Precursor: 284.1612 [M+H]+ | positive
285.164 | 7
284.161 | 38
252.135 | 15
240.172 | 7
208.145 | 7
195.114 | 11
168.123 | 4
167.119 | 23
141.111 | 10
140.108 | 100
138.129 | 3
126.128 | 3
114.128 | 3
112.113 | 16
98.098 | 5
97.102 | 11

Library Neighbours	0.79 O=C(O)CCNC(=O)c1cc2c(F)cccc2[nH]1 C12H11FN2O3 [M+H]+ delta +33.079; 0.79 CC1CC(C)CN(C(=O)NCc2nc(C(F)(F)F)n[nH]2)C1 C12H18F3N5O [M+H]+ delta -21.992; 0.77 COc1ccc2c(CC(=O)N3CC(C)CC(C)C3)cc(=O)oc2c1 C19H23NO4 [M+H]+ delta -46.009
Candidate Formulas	C14H17N7 (-2.2 ppm), C13H21N3O4 (+2.5 ppm), C11H26FN3S2 (-4.6 ppm), C13H24ClF2NO (+8.7 ppm); 17 CHNOPSFCl formulas within 10 ppm
Formula	C13H21N3O4
Fragments	252.135 C12H18N3O3+, 240.172 C12H22N3O2+, 208.145 C11H18N3O+, 140.108 C8H14NO+, 114.128 C7H16N+, 112.113 C7H14N+, 98.098 C6H12N+, 97.102 C7H13+
Smiles	COCc1nn(CC(=O)N2CC(C)CC(C)C2)c(=O)o1
Instrument	Bruker timsTOF Pro 2
Collision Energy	20/40/60 eV combined
Ccs	166.1
